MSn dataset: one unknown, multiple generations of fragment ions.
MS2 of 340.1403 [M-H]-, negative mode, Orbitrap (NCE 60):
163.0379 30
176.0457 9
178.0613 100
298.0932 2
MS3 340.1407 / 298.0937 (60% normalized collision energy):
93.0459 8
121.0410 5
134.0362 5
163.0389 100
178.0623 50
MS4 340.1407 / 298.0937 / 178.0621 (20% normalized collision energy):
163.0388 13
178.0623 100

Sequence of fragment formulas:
C17H18N5O3-, minus C3H6 gives C14H12N5O3-, minus C6H4N2O gives C8H8N3O2-
1. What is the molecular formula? C17H19N5O3
2. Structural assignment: CCCn1c(C(=O)Nc2cccnc2)cc2c(=O)n(C)c(=O)n(C)c21
